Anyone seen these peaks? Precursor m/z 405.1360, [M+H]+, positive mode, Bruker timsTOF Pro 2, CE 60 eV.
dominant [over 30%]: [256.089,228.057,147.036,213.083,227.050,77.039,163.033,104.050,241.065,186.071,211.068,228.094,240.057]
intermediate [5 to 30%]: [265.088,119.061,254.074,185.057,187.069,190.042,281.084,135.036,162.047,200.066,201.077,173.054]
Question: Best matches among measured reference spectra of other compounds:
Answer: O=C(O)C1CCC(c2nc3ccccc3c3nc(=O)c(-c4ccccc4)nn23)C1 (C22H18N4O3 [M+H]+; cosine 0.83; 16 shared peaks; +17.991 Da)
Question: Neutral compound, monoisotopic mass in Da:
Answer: 404.1285
Question: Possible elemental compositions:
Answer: C22H17FN4O3 (+0.6 ppm), C24H21ClN2O2 (-1.1 ppm), C13H23ClF2N4O6 (+3.2 ppm), C16H28Cl2F2N2OS (+4.9 ppm), C17H23F2N2O5P (-6.3 ppm); 174 CHNOPSFCl formulas within 10 ppm
Question: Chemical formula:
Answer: C22H17FN4O3
Question: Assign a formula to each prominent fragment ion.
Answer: 281.084 C15H10FN4O+; 265.088 C15H10FN4+; 254.074 C14H9FN3O+; 240.057 C13H7FN3O+
Question: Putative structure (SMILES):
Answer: C1CC(C(=O)O)CC1c1nc2cc(F)ccc2c2nc(=O)c(-c3ccccc3)nn12
